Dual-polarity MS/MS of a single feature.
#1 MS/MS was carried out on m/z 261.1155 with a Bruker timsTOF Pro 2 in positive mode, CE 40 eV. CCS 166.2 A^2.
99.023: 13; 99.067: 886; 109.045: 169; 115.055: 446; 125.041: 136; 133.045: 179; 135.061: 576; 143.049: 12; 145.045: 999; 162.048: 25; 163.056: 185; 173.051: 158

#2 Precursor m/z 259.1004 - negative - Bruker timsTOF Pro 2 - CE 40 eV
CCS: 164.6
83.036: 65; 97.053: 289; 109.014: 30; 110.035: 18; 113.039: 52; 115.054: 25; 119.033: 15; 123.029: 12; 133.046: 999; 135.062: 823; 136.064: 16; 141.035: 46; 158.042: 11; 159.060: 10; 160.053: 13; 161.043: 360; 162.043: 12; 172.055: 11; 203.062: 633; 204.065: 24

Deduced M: 260.1082 from 261.1155 as [M+H]+; 260.1077 from 259.1004 as [M-H]-.
Anyone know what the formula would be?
C13H13FN4O
Formula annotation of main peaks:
from the [M+H]+ precursor, 163.056 C10H8FO+; 145.045 C10H6F+; 135.061 C9H8F+; 133.045 C9H6F+; 99.067 C3H7N4+
Propose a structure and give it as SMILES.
Cn1cnnc1NC(=O)C1CC1c1ccc(F)cc1
